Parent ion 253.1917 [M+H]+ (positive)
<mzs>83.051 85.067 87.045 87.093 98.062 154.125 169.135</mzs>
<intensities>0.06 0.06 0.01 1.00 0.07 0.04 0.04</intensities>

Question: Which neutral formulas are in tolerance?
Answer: C7H24N8S (-0.2 ppm), C11H25FN2O3 (-2.0 ppm), C14H24N2O2 (+2.6 ppm), C7H21FN8O (+8.7 ppm); 5 CHNOPSFCl formulas within 10 ppm
Question: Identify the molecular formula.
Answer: C14H24N2O2
Question: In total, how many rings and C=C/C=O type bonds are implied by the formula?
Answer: 4
Question: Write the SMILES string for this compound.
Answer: CC(C)CC(=O)N1CCN(C(=O)C2CCC2)CC1
Question: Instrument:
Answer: Bruker timsTOF Pro 2
Question: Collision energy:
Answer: 40 eV
Question: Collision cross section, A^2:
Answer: 165.5
